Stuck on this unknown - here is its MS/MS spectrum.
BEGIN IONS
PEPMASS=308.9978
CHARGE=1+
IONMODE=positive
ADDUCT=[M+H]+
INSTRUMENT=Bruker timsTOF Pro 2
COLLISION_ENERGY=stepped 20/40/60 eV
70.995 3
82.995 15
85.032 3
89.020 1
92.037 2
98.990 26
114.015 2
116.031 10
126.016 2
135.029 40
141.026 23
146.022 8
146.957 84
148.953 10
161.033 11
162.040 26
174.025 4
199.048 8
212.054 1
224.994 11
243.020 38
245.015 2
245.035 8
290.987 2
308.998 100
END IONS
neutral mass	307.9901
precursor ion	C10H8F3N2O2S2+
fragments	162.040 C6H5F3N2+; 161.033 C6H4F3N2+; 146.957 C4H3O2S2+; 141.026 C6H3F2N2+; 82.995 C4H3S+
formula	C10H7F3N2O2S2
rdbe	7
groups	aniline nitrogen; sulfonamide; pyridine; thiophene; trifluoromethyl
smiles	O=S(=O)(Nc1cc(C(F)(F)F)ccn1)c1cccs1
